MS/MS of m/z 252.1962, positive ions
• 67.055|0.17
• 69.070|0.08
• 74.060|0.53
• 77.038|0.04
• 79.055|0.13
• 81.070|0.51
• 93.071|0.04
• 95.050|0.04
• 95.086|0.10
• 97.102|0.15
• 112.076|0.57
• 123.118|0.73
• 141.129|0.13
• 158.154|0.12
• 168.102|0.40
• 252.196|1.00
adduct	[M+H]+
candidate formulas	C8H25N7S (-1.2 ppm), C15H25NO2 (+1.6 ppm), C12H26FNO3 (-3.0 ppm), C8H22FN7O (+7.7 ppm); 5 CHNOPSFCl formulas within 10 ppm
formula	C15H25NO2
precursor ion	C15H26NO2+
fragments	123.118 C9H15+, 112.076 C6H10NO+, 74.060 C3H8NO+
smiles	O=C(NC1CCOC(C(C)(C)C)C1)C1CC=CC1
instrument	Bruker timsTOF Pro 2
collision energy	stepped 20/40/60 eV
ccs	159.1
